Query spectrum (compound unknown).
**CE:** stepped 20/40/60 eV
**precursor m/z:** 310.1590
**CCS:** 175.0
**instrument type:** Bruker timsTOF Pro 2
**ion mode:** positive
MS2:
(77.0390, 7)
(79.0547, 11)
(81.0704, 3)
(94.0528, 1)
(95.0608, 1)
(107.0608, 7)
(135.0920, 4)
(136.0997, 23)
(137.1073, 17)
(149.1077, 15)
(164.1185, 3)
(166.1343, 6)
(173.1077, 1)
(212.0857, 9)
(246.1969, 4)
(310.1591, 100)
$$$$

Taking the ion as [M+H]+, the neutral mass is 310.1590 - 1.0073 = 309.1517 Da.
Formula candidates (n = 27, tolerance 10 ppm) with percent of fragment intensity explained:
C13H17F2N7 +1.2 ppm, 89%
C15H23N3O2S +2.0 ppm, 100%
C10H18F3N7O -2.5 ppm, 89%
C8H20FN9OS +7.0 ppm, 97%
C15H23N3O2S is favoured by the fragmentation data (+2.0 ppm; RDBE 6).
My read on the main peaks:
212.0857 C9H14N3OS+, loss of C6H10O
166.1343 C9H16N3+, loss of C6H8O2S
149.1077 C9H13N2+, loss of C6H11NO2S
137.1073 C8H13N2+, loss of C7H11NO2S
136.0997 C8H12N2+, loss of C7H12NO2S
107.0608 C6H7N2+, loss of C9H17NO2S
79.0547 C6H7+, loss of C9H17N3O2S
What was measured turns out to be O=S(=O)(CC1CC12CC2)NCCc1cn2c(n1)CCCC2, i.e. C15H23N3O2S.
